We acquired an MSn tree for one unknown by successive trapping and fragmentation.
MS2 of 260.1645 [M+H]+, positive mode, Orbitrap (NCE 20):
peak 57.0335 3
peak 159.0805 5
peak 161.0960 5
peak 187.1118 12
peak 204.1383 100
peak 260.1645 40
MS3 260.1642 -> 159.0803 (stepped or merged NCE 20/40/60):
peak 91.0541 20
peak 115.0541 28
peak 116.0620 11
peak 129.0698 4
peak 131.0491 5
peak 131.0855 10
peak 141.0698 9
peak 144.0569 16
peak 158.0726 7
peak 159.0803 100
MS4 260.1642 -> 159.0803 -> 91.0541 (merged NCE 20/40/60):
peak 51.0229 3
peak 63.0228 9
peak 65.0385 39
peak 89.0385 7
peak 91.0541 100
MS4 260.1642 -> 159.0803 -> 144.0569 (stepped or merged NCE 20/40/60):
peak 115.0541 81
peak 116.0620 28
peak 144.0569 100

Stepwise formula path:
C16H22NO2+ -(C5H11NO)-> C11H11O+ -(C4H4O)-> C7H7+
C16H22NO2+ -(C5H11NO)-> C11H11O+ -(CH3)-> C10H8O+
{"formula": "C16H21NO2", "smiles": "CCC(=O)NCCC1CCc2ccc3c(c21)CCO3", "name": "Ramelteon"}
